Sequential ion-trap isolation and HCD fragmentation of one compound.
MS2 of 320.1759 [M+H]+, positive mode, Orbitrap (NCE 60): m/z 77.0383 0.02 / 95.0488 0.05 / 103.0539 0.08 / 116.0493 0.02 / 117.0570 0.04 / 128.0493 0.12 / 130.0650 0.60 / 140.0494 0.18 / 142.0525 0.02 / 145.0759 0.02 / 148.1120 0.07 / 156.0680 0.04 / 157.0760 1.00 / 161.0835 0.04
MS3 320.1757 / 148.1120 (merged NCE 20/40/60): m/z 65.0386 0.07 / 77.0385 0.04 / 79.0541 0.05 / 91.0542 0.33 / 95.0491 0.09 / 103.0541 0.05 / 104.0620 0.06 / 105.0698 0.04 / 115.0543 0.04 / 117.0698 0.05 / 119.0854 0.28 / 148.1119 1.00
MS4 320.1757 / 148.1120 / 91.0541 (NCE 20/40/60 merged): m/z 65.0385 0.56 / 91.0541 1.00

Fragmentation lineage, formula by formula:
C20H22N3O+, minus C10H8N2O gives C10H14N+, minus C3H7N gives C7H7+
Composition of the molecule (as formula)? C20H21N3O
Putative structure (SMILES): Cc1cc(C)c(NC(=O)Cn2ccc(-c3ccccc3)n2)c(C)c1
